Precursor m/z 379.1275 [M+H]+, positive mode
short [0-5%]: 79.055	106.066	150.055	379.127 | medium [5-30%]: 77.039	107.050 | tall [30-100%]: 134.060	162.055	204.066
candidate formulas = C15H27N2O3PS2 (+0.4 ppm), C10H20ClN10O2P (+1.4 ppm), C19H17F3N2O3 (+2.9 ppm), C24H20ClFO (+4.1 ppm), C17H22N4O2S2 (+4.8 ppm); 137 CHNOPSFCl formulas within 10 ppm
formula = C19H17F3N2O3
smiles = O=C(CCN1C(=O)COc2ccccc21)N(CC(F)F)c1ccc(F)cc1
instrument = Bruker timsTOF Pro 2
collision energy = stepped 20/40/60 eV
ccs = 183.4
